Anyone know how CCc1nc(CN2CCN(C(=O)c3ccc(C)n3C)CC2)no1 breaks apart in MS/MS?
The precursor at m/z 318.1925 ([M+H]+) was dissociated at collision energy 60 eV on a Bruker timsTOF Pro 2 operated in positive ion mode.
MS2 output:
67.0542	85
77.0385	63
78.0337	27
93.0575	36
94.0655	251
122.0604	999
CCS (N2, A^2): 182.1
